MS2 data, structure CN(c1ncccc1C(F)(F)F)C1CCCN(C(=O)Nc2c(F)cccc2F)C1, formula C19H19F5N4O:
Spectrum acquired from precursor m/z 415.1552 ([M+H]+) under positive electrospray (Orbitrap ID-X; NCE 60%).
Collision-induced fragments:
LARGE [over 30%] at m/z 84.0803.
MEDIUM [5 to 30%] at m/z 56.0492	67.0540	286.1149.
